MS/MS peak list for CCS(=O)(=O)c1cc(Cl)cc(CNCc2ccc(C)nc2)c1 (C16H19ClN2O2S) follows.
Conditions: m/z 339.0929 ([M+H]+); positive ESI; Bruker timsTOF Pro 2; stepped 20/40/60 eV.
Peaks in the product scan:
large (> 30 %): 339.0935,108.0812
medium (5–30 %): 107.0733,106.0656,94.0655,93.0577
